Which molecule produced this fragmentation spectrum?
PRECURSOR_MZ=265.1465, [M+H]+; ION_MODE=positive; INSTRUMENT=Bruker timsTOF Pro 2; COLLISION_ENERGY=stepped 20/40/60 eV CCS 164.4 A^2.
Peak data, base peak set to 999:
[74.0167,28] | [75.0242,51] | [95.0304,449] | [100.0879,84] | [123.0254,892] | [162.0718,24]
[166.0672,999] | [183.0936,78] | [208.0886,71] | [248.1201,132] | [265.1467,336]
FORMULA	C13H17FN4O
SMILES	C=CCNC(N)=NCCNC(=O)c1ccc(F)cc1
